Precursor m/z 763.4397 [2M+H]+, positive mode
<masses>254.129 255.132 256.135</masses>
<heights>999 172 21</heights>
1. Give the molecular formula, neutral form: C21H27N5O2
2. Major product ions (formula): 254.129 C15H16N3O+
3. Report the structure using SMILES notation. CC(=O)N1CCN(Cc2ccc(NC(=O)c3cc(C4CC4)n(C)n3)cc2)CC1
4. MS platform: Bruker timsTOF Pro 2
5. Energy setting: 40 eV
6. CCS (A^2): 287.4
